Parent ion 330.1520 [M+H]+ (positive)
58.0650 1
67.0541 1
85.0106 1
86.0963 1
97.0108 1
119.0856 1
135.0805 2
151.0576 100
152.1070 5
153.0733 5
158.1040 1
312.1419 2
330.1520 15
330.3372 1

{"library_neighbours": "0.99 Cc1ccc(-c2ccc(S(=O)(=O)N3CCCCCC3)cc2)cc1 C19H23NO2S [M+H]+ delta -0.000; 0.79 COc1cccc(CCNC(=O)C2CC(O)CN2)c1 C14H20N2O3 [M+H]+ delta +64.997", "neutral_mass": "329.1449", "formula": "C19H23NO2S", "smiles": "COc1cccc(CCNC(=O)C2(c3cccs3)CCCC2)c1", "instrument": "Orbitrap ID-X", "collision_energy": "NCE 20"}
